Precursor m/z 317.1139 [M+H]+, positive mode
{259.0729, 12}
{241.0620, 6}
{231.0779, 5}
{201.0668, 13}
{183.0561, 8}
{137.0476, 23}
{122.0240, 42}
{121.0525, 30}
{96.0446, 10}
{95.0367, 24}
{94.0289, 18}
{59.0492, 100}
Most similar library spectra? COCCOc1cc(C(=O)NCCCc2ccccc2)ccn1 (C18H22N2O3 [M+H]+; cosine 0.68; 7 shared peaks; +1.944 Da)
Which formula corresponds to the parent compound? C16H16N2O5
Which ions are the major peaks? 259.0729 C13H11N2O4+; 201.0668 C11H9N2O2+; 137.0476 C7H7NO2+; 122.0240 C6H4NO2+; 121.0525 C7H7NO+; 95.0367 C5H5NO+; 94.0289 C5H4NO+; 59.0492 C3H7O+
Compute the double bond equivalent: 10
What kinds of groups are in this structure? amide, methoxy, benzene ring, pyridine
Elucidated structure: c1cc(NC(=O)c2ccnc(OCCOC)c2)cc2c1OCO2
MS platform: Orbitrap ID-X
CE: 60% (normalized)
